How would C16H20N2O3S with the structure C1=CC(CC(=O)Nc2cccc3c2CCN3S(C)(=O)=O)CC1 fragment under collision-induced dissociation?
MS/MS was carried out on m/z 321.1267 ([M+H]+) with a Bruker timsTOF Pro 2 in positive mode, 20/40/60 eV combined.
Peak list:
83.0859|29
116.0499|35
131.0609|27
133.0764|73
159.0559|25
241.1343|48
242.1414|56
321.1272|100
CCS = 177.9
